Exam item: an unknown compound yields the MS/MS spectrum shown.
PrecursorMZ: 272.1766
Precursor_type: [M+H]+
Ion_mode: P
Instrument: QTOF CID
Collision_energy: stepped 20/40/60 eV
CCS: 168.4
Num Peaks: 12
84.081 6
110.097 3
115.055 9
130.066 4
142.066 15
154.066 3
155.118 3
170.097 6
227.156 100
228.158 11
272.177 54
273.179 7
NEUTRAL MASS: 271.1685
PRECURSOR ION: C16H22N3O+
NEUTRAL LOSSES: CH3NO (formamide (or NH3 + CO)) to 227.156
FORMULA: C16H21N3O
RDBE: 8
SMILES: CC(C(N)=O)N1CCC(c2c[nH]c3ccccc23)CC1
